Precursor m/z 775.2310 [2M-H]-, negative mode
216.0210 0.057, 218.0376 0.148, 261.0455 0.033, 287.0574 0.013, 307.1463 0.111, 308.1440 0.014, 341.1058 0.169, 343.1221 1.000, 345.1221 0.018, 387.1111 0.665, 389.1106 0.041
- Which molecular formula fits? C20H21ClN2O4
- What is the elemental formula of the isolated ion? C40H41Cl2N4O8-
- Propose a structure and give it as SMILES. CC1CCC(C(=O)O)CN1C(=O)c1ccc(=O)n(Cc2ccccc2Cl)c1
- MS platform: Bruker timsTOF Pro 2
- CE: 60 eV
- CCS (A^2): 261.7
